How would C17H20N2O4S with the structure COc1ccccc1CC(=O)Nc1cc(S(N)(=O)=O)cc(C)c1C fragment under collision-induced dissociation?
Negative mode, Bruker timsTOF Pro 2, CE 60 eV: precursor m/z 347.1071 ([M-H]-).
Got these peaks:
30-100%: 79.9822 [H2NO2S-], 106.0432 [C7H6O-]. 5-30%: 61.9717 [NOS-], 77.9664 [NO2S-], 78.9736 [HNO2S-], 119.0734, 161.0733, 183.0377, 225.0311, 225.0361. 0-5%: 132.0184, 132.0218 [C8H4O2-], 145.0524, 199.0526.
